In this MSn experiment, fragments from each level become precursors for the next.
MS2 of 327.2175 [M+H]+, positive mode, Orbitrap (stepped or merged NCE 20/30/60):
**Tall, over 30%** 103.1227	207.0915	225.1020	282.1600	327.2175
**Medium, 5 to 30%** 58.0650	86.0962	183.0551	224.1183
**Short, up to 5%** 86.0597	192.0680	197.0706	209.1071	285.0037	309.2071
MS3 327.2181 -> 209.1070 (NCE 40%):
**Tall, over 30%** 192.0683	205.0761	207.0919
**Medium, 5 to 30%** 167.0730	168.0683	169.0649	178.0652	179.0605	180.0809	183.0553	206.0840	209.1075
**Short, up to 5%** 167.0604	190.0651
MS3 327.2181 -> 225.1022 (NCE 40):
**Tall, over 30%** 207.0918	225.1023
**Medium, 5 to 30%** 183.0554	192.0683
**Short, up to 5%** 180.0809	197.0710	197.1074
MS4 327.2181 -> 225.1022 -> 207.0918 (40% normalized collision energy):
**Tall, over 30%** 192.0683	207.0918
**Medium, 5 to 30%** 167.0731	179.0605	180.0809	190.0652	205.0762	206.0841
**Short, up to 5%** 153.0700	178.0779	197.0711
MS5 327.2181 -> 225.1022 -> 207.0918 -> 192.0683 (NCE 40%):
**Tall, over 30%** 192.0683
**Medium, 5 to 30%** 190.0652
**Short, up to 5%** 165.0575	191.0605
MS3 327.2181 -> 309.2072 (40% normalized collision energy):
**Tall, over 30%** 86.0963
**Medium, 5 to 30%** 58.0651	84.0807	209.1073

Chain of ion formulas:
C19H27N4O+ -(C5H14N2O)-> C14H13N2+
C19H27N4O+ -(C5H14N2)-> C14H13N2O+ -(H2O)-> C14H11N2+ -(CH3)-> C13H8N2+
C19H27N4O+ -(H2O)-> C19H25N4+
FORMULA: C19H26N4O
SMILES: CN(C)CCCNC(=O)c1ccccc1-c1n[nH]c2c1CCCC2
NAME: N-(3-(dimethylamino)propyl)-2-(4,5,6,7-tetrahydro-2H-indazol-3-yl)benzamide
